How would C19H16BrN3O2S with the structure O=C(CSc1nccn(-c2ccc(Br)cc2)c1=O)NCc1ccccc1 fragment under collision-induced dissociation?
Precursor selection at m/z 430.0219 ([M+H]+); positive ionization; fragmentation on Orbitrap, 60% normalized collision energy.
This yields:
91.0541 134 C7H7+
155.0604 31 C10H7N2+
156.0680 999
188.0402 46 C10H8N2S+
222.9866 38 C9H8BrN2+
266.9586 63 C10H8BrN2S+
294.9536 488 C11H8BrN2OS+
322.9482 24 C12H8BrN2O2S+
